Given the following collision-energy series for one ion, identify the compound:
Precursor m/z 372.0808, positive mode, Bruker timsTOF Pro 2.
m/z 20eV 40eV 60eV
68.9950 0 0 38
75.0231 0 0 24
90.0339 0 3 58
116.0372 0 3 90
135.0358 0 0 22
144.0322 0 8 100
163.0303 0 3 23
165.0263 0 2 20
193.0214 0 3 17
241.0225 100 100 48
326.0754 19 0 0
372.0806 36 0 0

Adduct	[M+H]+
Formula	C15H12F3N3O5
Smiles	O=C(O)C1CN(C(=O)c2ccc(-c3noc(C(F)(F)F)n3)cc2)CCO1
